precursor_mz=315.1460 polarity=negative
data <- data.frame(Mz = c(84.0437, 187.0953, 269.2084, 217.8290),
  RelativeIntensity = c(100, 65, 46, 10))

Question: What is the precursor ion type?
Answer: [M-H]-
Question: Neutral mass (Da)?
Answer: 316.1535
Question: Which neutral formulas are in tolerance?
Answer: C12H25FO8 (-0.2 ppm), C16H20N4O3 (-0.8 ppm), C15H28Cl2F2 (-1.1 ppm), C10H26Cl2N6O (-3.9 ppm), C13H21FN4O4 (-4.5 ppm); 36 CHNOPSFCl formulas within 10 ppm
Question: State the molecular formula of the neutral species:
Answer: C16H20N4O3
Question: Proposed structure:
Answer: Cn1cc(OC2COCC2NC(=O)c2[nH]ccc2C2CC2)cn1
Question: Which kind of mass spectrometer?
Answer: Bruker timsTOF Pro 2
Question: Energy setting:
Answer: 20 eV
Question: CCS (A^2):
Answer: 191.0
